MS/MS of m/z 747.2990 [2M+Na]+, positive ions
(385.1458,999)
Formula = C18H20F2N4O2
Instrument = Bruker timsTOF Pro 2
Collision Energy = 20/40/60 eV combined
Ccs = 265.5
